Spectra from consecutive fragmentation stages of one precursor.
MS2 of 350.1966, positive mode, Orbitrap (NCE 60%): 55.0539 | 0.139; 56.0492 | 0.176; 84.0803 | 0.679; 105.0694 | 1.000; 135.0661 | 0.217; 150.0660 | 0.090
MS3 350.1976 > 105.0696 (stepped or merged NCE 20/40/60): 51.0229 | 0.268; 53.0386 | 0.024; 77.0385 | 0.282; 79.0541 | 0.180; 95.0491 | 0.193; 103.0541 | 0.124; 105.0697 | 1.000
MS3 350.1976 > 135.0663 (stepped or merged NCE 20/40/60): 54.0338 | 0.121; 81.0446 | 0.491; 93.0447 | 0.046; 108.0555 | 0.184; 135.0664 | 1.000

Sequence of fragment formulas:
C20H24N5O+ -(C12H15N5O)-> C8H9+
C20H24N5O+ -(C14H17NO)-> C6H7N4+
Fragmented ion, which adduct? [M+H]+
What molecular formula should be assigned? C20H23N5O
Candidate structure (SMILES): CC(C(=O)N1CCC(Nc2cccn3ncnc23)CC1)c1ccccc1
Exam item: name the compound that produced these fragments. 2-PHENYL-1-[4-({[1,2,4]TRIAZOLO[1,5-A]PYRIDIN-8-YL}AMINO)PIPERIDIN-1-YL]PROPAN-1-ONE
